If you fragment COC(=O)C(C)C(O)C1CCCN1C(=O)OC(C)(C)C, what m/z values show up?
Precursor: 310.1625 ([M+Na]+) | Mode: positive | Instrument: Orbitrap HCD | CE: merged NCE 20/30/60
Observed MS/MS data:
310.1627 (33) <C14H25NNaO5+>
254.0999 (100) <C10H17NNaO5+>
210.1102 (44) <C9H17NNaO3+>
192.0997 (2) <C9H15NNaO2+>
178.0839 (11) <C8H13NNaO2+>
